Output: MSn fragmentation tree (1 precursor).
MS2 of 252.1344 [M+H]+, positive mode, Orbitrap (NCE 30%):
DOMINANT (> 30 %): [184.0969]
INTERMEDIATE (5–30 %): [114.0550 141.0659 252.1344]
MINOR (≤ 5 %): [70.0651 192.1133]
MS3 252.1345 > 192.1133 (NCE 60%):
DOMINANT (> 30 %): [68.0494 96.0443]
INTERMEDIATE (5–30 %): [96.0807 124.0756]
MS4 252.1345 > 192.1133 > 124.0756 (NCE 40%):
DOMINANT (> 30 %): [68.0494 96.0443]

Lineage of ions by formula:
C12H18N3O3+ -(C2H4O2)-> C10H14N3O+ -(C3H4N2)-> C7H10NO+
FORMULA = C12H17N3O3
SMILES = O=C(O)CC1CCCN1C(=O)CCn1ccnc1
NAME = 2-{1-[3-(1H-imidazol-1-yl)propanoyl]pyrrolidin-2-yl}acetic acid
